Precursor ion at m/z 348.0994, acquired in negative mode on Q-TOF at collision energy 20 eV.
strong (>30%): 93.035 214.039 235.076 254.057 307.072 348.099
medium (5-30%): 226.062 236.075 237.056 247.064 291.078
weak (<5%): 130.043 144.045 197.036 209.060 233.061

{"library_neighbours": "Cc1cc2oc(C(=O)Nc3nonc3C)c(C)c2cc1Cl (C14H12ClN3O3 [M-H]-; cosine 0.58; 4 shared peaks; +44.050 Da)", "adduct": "[M-H]-", "candidate_formulas": "C19H21ClFNS (-0.1 ppm), C19H15N3O4 (+1.2 ppm), C11H25ClNO7P (+2.7 ppm), C11H20ClN7O2S (-6.0 ppm), C15H11N9O2 (+8.9 ppm); 88 CHNOPSFCl formulas within 10 ppm", "formula": "C19H15N3O4", "precursor_ion": "C19H14N3O4-", "fragments": "254.057 C13H8N3O3-, 247.064 C16H9NO2-, 235.076 C16H11O2-, 226.062 C12H8N3O2-, 144.045 C9H6NO-, 93.035 C6H5O-", "rdbe": "14", "smiles": "Cc1nonc1NC(=O)c1oc2ccccc2c1COc1ccccc1"}
